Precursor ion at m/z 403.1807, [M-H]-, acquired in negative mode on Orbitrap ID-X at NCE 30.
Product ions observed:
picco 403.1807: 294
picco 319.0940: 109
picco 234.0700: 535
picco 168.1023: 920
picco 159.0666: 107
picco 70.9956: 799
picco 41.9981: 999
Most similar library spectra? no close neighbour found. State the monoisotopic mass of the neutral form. 404.1882. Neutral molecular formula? C20H28N4O3S. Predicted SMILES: Cc1nc(-c2c(C)c(C)nn(C)c2=O)sc1C(=O)NCC(O)C1CCCCC1.
